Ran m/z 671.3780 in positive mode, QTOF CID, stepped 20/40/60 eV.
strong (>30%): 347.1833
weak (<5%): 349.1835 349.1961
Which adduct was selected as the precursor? [2M+Na]+
What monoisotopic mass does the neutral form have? 324.1950
Which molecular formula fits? C19H24N4O
For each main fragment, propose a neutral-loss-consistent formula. 347.1833 C19H24N4NaO+
